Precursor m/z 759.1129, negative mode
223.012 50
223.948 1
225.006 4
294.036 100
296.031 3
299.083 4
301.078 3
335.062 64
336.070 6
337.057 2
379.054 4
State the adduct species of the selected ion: [2M-H]-. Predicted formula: C17H17ClN2O4S. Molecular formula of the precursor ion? C34H33Cl2N4O8S2-. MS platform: Bruker timsTOF Pro 2. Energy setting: 60 eV. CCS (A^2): 265.1.
